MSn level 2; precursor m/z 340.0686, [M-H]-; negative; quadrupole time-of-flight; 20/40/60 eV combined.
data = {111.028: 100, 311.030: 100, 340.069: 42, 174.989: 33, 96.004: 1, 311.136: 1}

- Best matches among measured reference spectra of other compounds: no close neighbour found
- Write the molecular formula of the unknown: C15H19NO4S2
- Suggested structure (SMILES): CCOc1ccc(NS(=O)(=O)c2ccc(CC)s2)cc1CO
